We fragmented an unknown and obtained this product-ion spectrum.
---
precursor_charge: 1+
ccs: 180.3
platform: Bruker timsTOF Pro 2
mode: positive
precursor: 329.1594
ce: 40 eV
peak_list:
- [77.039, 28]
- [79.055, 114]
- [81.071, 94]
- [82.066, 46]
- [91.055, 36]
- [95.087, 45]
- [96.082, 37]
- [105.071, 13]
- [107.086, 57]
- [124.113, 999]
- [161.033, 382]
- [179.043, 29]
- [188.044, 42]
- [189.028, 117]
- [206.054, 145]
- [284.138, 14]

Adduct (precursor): [M+H]+
Formula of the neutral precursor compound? C15H19F3N4O
Write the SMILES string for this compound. Cc1cc(C(F)(F)F)nc(C(=O)NC2CCC3(CC2)CC3N)n1
